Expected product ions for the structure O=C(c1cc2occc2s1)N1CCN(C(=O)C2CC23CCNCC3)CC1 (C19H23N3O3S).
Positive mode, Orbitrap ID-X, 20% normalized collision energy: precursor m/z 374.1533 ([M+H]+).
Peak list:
DOMINANT [above 30% of base peak]: m/z 237.0695 / 374.1530
INTERMEDIATE [5-30%]: m/z 109.0647 / 138.0914 / 345.1265
MINOR [below 5%]: m/z 150.9850 / 249.0695
